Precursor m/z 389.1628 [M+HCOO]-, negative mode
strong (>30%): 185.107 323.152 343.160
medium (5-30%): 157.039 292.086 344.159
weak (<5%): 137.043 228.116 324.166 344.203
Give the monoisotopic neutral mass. 344.1649
Formulas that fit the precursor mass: C18H21FN4O2 (-0.7 ppm), C11H21FN10S (-2.7 ppm), C20H24O5 (+6.5 ppm), C18H30ClO2P (-7.5 ppm); 51 CHNOPSFCl formulas within 10 ppm
Empirical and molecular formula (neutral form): C18H21FN4O2
Which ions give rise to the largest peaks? 343.160 C18H20FN4O2-; 323.152 C18H19N4O2-
Contained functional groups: amide, benzene ring, pyrrolidine, pyrazole
What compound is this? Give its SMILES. Cc1ccc(C)c(-n2ncc(C(=O)N3CC(F)CC3C(N)=O)c2C)c1
Identified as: (2S,4R)-1-[1-(2,5-dimethylphenyl)-5-methyl-1H-pyrazole-4-carbonyl]-4-fluoropyrrolidine-2-carboxamide
Which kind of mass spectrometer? Bruker timsTOF Pro 2
Energy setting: 20 eV
Collision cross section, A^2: 188.3
